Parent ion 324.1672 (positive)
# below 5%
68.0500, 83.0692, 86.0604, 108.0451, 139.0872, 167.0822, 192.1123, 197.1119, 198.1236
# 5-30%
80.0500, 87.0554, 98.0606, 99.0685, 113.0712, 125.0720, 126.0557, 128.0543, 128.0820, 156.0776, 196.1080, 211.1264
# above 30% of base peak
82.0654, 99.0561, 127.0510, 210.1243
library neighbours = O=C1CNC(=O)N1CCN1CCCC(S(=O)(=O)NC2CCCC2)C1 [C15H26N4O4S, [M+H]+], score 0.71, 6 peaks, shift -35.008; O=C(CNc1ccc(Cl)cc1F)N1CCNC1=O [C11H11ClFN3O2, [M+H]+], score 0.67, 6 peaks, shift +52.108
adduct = [M+H]+
formula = C14H21N5O4
rdbe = 7
smiles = CCn1cc(OC2CN(CC(=O)N3CCNC3=O)CC2O)cn1
instrument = Bruker timsTOF Pro 2
collision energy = 40 eV
ccs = 179.8
